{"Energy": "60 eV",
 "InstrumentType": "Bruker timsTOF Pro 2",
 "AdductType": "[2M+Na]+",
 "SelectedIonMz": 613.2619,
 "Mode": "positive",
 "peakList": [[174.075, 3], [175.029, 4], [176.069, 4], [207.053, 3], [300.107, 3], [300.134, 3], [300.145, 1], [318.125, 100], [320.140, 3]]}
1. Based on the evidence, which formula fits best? C14H21N3O2S
2. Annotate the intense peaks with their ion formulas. 176.069 C8H11NNaO2+
3. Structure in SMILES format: CCc1cnc(CNC(=O)C2CCCCN2C(C)=O)s1
